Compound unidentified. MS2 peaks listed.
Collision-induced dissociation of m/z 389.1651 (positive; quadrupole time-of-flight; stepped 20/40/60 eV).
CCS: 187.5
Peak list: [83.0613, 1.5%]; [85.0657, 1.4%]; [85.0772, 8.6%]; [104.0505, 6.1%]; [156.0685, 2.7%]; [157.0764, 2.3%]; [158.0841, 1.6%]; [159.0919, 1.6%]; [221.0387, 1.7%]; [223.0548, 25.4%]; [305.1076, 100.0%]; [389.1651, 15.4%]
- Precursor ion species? [M+H]+
- MONOISOTOPIC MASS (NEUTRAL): 388.1569
- Give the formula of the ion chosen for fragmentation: C19H25N4O3S+
- Note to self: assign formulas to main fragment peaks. 305.1076 C14H17N4O2S+; 85.0772 C4H9N2+
- What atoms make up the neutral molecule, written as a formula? C19H24N4O3S
- Enter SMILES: c1nc(-c2ccccc2)ncc1S(=O)(=O)N1CCN(C(=O)C(C)(C)C)CC1
